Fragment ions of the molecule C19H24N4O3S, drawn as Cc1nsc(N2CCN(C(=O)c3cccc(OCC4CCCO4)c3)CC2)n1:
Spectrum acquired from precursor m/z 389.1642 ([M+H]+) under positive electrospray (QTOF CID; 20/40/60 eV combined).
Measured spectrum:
93.0339 (15, C6H5O+), 121.0288 (55, C7H5O2+), 190.0866 (3, C11H12NO2+), 205.0865 (100, C12H13O3+), 274.1442 (2, C16H20NO3+), 389.1646 (48, C19H25N4O3S+)
